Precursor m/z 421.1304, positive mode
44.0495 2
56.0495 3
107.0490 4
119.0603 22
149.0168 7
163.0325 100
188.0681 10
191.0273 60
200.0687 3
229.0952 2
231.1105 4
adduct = [M+H]+
neutral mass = 420.1232
formula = C20H19F3N4OS
smiles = O=C(CSc1nc2ccccc2[nH]1)N1CCN(c2cccc(C(F)(F)F)c2)CC1
instrument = Orbitrap ID-X
collision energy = NCE 60%
